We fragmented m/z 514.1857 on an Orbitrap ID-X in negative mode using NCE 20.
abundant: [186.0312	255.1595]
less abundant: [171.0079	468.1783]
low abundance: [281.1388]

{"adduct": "[M+HCOO]-", "formula": "C24H28ClN5O3", "precursor_ion": "C25H29ClN5O5-", "class": "Piperazines", "name": "1-(5-chloro-2,4-dimethoxyphenyl)-3-[4-methyl-2-(4-methylpiperazin-1-yl)quinolin-6-yl]urea", "smiles": "COc1cc(OC)c(NC(=O)Nc2ccc3nc(N4CCN(C)CC4)cc(C)c3c2)cc1Cl"}
